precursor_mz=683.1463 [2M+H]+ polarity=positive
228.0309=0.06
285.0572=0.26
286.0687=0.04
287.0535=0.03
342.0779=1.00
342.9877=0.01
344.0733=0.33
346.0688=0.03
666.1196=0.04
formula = C15H17Cl2N3O2
instrument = Bruker timsTOF Pro 2
collision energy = 20 eV
ccs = 240.2
